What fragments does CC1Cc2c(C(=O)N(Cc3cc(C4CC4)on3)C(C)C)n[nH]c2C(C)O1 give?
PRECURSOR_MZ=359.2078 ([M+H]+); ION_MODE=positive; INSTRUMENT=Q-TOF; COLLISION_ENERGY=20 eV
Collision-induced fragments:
Dominant (30-100%): m/z 179.082 [C9H11N2O2+] / 181.134 [C10H17N2O+] / 317.161 [C16H21N4O3+] / 359.208 [C19H27N4O3+]
Intermediate (5-30%): m/z 208.109 [C10H14N3O2+] / 250.155 [C13H20N3O2+] / 299.150 [C16H19N4O2+] / 341.197 [C19H25N4O2+]
